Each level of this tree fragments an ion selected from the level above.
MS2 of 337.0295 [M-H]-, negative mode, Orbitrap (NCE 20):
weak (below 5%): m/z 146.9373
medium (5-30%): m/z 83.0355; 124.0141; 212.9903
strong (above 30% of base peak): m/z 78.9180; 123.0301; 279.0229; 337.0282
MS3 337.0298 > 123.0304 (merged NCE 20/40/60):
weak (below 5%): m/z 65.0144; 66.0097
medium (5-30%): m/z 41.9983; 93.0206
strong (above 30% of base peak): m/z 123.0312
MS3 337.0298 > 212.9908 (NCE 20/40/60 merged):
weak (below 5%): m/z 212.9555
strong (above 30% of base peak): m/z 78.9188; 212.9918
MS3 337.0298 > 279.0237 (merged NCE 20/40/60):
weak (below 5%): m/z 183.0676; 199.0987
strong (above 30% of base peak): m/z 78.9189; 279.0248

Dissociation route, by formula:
C13H14BrN4O2- -(C9H11BrO)-> C4H3N4O-
C13H14BrN4O2- -(C2H2O2)-> C11H12BrN4-
{"formula": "C13H15BrN4O2", "smiles": "CC(C)c1ccc(OCC(=O)Nc2ncn[nH]2)c(Br)c1"}
